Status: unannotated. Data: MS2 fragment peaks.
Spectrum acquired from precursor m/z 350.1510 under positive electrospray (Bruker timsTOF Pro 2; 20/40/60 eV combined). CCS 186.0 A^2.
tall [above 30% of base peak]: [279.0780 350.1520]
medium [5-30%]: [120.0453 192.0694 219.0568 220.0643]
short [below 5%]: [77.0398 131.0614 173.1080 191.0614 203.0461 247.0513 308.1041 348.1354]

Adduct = [M+H]+
Formula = C20H19N3O3
Smiles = COC(=O)c1ccc2c(=O)n(-c3ccccc3)c(N3CCCC3)nc2c1
